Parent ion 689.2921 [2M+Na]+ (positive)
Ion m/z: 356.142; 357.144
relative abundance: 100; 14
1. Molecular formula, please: C17H23N3O2S
2. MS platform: Bruker timsTOF Pro 2
3. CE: 20/40/60 eV combined
4. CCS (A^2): 257.6
